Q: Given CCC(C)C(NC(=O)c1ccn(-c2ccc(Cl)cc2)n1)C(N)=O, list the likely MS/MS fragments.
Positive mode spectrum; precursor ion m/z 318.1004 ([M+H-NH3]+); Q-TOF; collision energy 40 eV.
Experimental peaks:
m/z = 205.0166 217.1127 96.0820 205.0514 88.0310
rel_int = 999 76 61 60 48
annotation = [C10H6ClN2O+] - [C6H10N+] - -
Collision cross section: 181.9
